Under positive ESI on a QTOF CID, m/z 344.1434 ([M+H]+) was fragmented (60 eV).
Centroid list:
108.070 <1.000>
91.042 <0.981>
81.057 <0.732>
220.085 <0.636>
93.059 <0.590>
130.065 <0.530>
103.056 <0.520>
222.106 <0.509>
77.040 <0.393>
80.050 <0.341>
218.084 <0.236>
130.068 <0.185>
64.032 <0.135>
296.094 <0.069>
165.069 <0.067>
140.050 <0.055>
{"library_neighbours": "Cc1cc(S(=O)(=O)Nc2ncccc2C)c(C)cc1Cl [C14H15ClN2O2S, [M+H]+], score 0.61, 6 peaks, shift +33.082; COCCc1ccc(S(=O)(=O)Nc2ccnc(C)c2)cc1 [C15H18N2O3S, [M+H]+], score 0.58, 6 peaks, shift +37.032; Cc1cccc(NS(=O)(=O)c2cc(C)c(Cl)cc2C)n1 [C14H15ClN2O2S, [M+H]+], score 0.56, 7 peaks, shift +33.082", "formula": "C18H21N3O2S", "fragments": "218.084 C15H10N2+; 130.065 C9H8N+; 91.042 C6H5N+; 77.040 C6H5+", "diagnostic_ions": "77.040 = phenyl", "rdbe": "10", "smiles": "CCCS(=O)(=O)Nc1cccc(NC(C)c2cccc(C#N)c2)c1"}
